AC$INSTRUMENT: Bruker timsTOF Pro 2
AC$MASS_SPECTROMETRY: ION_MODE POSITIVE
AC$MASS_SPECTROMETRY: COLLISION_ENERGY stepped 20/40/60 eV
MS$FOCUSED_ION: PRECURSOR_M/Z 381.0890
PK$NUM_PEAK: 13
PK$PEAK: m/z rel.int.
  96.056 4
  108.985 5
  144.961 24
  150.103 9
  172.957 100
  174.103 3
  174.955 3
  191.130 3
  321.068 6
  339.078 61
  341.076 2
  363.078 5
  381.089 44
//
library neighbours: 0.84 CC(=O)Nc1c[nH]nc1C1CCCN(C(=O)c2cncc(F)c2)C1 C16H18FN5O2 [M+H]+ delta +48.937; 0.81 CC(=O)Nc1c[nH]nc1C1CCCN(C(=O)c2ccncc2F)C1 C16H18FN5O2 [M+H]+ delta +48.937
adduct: [M+H]+
candidate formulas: C17H18Cl2N4O2 (+2.7 ppm), C15H19ClF6S (+4.5 ppm), C13H16ClF3N6S (+5.1 ppm); 181 CHNOPSFCl formulas within 10 ppm
formula: C17H18Cl2N4O2
neutral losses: C2H2O (ketene) to 339.078
smiles: c1c(Cl)ccc(Cl)c1C(=O)N1CCCC(c2n[nH]cc2NC(C)=O)C1
